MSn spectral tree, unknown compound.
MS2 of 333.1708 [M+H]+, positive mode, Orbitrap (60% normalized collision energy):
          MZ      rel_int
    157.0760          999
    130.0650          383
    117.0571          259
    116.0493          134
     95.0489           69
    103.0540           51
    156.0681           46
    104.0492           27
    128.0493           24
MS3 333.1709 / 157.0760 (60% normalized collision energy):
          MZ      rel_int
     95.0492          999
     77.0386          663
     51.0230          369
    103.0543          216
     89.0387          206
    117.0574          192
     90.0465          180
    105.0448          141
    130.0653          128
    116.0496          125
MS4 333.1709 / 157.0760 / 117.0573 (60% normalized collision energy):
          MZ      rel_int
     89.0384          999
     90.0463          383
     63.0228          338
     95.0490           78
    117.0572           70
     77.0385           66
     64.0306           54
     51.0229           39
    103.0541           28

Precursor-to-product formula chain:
C20H21N4O+, minus C10H12N2O gives C10H9N2+, minus C2H2N gives C8H7N+
Formula	C20H20N4O
Smiles	O=C1CCCc2cc(NCc3ccn(-c4ccccc4)n3)ccc2N1
